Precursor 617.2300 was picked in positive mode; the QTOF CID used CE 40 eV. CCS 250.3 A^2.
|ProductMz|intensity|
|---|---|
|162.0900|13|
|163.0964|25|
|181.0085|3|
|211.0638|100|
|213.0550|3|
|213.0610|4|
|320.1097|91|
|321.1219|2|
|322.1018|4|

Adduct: [2M+Na]+
Formula: C15H20FNO2S
Smiles: C1CCCC1NC(=O)C(C)S(=O)Cc1ccccc1F
